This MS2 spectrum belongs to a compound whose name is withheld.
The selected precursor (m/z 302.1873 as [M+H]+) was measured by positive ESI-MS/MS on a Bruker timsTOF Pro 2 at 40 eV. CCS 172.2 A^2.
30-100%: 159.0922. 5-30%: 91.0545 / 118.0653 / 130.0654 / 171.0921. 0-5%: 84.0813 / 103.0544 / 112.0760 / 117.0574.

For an [M+H]+ ion, the uncharged species has mass 302.1873 - 1.0073 = 301.1800 Da.
10 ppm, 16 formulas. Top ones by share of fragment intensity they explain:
C10H23N9S +1.0 ppm, 23%
C8H25FN7O2P +2.9 ppm, 77%
C17H23N3O2 +3.3 ppm, 100%
C10H20FN9O +8.4 ppm, 37%
C12H21F2N7 -8.7 ppm, 23%
Record: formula C17H23N3O2; mass accuracy +3.3 ppm; RDBE 8; chosen by fragment support.
Here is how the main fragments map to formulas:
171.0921 C11H11N2+, loss of C6H13NO2
159.0922 C10H11N2+, loss of C7H13NO2
Proposed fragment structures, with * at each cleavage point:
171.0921 *Cc1cnc(C)n1-c1ccccc1
159.0922 *c1cnc(C)n1-c1ccccc1
Compound: CCC(CNCc1cnc(C)n1-c1ccccc1)C(=O)OC; Formula: C17H23N3O2
